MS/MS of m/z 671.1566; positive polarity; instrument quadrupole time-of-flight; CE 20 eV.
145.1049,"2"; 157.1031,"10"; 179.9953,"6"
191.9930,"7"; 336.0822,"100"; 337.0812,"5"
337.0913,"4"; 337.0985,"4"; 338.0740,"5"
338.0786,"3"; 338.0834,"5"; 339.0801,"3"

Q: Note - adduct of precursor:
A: [2M+H]+
Q: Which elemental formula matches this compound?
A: C15H17N3O2S2
Q: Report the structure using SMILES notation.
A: NS(=O)(=O)c1cnc(NCC2CC23CCc2ccccc23)s1
Q: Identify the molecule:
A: 2-[({2',3'-dihydrospiro[cyclopropane-1,1'-inden]-3-yl}methyl)amino]-1,3-thiazole-5-sulfonamide
